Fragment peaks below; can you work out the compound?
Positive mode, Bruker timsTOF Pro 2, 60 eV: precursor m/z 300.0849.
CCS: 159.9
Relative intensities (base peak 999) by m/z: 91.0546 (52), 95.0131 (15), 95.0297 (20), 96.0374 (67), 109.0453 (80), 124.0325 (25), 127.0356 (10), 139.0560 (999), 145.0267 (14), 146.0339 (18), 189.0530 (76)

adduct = [M+H]+
formula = C14H12F3NO3
smiles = COc1ccc(C(NC(=O)c2ccco2)C(F)(F)F)cc1
name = N-[2,2,2-trifluoro-1-(4-methoxyphenyl)ethyl]furan-2-carboxamide
